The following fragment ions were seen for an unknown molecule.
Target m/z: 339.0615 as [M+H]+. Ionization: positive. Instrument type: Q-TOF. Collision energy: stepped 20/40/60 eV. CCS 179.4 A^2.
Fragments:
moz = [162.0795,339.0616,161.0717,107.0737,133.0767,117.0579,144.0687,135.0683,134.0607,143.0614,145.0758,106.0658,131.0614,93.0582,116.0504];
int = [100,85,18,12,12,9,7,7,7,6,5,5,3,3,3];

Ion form [M+H]+; neutral M computed as 339.0615 - 1.0073 = 338.0542.
Accurate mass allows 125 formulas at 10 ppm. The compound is C15H12F2N2O3S (+1.6 ppm, 10 rings plus double bonds).
Consistent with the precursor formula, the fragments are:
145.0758 C9H9N2+, loss of C6H4F2O3S
144.0687 C9H8N2+, loss of C6H5F2O3S
135.0683 C8H9NO+, loss of C7H4F2NO2S
117.0579 C8H7N+, loss of C7H6F2NO3S
Final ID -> O=C1CCc2cc(NS(=O)(=O)c3cccc(F)c3F)ccc2N1 | C15H12F2N2O3S
